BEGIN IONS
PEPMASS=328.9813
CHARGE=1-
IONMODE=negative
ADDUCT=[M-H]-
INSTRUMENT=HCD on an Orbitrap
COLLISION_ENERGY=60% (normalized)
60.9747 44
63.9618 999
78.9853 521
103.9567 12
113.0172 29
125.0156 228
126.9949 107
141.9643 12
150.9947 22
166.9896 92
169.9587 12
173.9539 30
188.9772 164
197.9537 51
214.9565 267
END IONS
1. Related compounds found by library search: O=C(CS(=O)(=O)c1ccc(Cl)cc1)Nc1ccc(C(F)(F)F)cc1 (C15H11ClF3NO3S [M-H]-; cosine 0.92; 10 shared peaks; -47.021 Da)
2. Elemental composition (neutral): C12H11ClN2O3S2
3. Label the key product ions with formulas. 214.9565 C8H4ClO3S-, 78.9853 CH3O2S-, 63.9618 O2S-
4. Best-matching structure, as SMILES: Cc1csc(NC(=O)CS(=O)(=O)c2ccc(Cl)cc2)n1
5. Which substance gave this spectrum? 2-[(4-chlorophenyl)sulfonyl]-N-(4-methyl-1,3-thiazol-2-yl)acetamide
